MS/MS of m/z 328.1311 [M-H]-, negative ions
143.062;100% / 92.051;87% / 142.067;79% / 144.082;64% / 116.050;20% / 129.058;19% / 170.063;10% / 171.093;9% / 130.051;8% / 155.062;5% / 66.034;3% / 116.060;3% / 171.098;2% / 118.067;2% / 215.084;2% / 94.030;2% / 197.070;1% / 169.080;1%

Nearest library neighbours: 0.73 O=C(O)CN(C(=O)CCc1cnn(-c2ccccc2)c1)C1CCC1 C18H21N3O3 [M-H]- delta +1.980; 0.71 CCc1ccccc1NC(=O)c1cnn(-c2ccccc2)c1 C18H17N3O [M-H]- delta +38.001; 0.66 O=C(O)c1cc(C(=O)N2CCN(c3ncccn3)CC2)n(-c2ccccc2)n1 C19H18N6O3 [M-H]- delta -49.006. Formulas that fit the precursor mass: C14H20FN3O5 (-1.0 ppm), C17H19N3O4 (+2.5 ppm), C9H24ClN7O2S (-5.2 ppm), C18H20FN3S (+6.6 ppm), C14H23N3O4S (-7.7 ppm); 47 CHNOPSFCl formulas within 10 ppm. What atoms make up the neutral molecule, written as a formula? C17H19N3O4. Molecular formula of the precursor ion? C17H18N3O4-. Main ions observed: 143.062 C9H7N2-; 142.067 C10H8N-; 92.051 C6H6N-. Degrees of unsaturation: 10. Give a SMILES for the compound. O=C(O)C1COCCN1C(=O)CCc1cnn(-c2ccccc2)c1. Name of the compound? 4-[3-(1-phenyl-1H-pyrazol-4-yl)propanoyl]morpholine-3-carboxylic acid. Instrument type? Bruker timsTOF Pro 2. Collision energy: 60 eV. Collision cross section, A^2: 178.9.
